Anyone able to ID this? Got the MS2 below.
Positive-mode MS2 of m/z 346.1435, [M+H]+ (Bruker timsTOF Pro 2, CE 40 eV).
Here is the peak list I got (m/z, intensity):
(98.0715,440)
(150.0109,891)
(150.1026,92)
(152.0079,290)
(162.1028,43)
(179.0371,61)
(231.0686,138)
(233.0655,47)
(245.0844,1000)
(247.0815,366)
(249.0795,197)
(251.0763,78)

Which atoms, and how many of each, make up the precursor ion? C17H21ClN5O+
Predicted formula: C17H20ClN5O
How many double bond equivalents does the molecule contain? 10
What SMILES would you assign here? Cn1cnnc1CC1(O)CCCN(Cc2ccc(Cl)cc2C#N)C1
